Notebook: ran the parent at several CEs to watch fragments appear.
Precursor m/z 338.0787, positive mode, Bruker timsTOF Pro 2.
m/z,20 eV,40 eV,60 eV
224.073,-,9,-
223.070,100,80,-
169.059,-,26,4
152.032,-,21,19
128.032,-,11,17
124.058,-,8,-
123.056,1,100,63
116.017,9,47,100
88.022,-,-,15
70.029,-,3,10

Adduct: [M+H]+
Fragments: 169.059 C5H8F3N2O+, 88.022 C3H6NS+
Formula: C12H14F3N3O3S
Smiles: Cc1csc(=O)n1CCc1nc(CCOCC(F)(F)F)no1
